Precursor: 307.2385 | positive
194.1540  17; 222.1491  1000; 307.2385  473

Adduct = [M+H]+
Candidate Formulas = C11H30N8S (-0.6 ppm), C18H30N2O2 (+1.6 ppm), C16H35O3P (-3.8 ppm), C17H35ClO2 (-4.4 ppm), C13H31ClN6 (+4.4 ppm); 6 CHNOPSFCl formulas within 5 ppm
Formula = C18H30N2O2
Fragments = 222.1491 C13H20NO2+
Smiles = O=C(C1CCC(C(=O)N2CCCCC2)CC1)N1CCCCC1
Instrument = Orbitrap ID-X
Collision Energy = NCE 20
